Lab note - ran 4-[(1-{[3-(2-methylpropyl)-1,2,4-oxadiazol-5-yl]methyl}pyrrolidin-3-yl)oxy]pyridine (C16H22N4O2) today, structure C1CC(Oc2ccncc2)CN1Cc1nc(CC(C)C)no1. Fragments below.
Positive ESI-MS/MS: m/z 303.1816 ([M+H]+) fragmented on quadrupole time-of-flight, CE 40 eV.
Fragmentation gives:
67.042 3
68.050 9
70.065 46
78.034 4
80.050 6
82.065 100
84.081 3
95.061 13
96.045 48
97.040 3
97.076 8
99.092 3
110.060 3
111.092 6
124.088 52
125.071 87
152.083 15
177.103 8
180.150 6
